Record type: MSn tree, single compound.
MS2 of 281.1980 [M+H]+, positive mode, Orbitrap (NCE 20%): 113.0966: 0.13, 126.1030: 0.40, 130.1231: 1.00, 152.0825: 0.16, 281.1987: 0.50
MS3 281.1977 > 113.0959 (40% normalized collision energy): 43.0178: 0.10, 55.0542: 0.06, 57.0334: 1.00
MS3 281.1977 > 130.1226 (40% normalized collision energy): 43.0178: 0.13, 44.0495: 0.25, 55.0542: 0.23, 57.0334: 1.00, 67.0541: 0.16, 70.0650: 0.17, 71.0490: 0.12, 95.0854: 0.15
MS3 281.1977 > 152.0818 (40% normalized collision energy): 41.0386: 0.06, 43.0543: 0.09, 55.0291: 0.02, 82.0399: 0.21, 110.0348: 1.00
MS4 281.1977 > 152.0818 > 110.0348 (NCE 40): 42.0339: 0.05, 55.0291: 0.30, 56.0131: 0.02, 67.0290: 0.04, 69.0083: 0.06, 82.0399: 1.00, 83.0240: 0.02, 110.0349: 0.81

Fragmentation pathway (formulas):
C14H25N4O2+ -(C7H12N4O)-> C7H13O+
C14H25N4O2+ -(C7H9N3O)-> C7H16NO+
C14H25N4O2+ -(C7H15NO)-> C7H10N3O+ -(C3H6)-> C4H4N3O+
- Proposed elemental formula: C14H24N4O2
- Which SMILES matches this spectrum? CC(NC(=O)Nc1ccn(C(C)C)n1)C1CCCCO1
